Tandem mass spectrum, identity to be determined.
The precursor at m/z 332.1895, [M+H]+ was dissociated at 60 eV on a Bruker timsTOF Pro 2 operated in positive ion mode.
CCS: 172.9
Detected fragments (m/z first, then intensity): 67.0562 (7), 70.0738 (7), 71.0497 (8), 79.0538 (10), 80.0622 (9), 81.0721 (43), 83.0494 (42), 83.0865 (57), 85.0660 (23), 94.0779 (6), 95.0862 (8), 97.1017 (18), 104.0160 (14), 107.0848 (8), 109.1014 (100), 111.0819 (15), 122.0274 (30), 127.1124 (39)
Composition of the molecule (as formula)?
C16H29NO4S
What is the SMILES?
CC(C)(C(=O)N1CCC(C)(C)S(=O)(=O)CC1)C1CCOCC1
Compound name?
7,7-dimethyl-4-[2-methyl-2-(oxan-4-yl)propanoyl]-1lambda6,4-thiazepane-1,1-dione
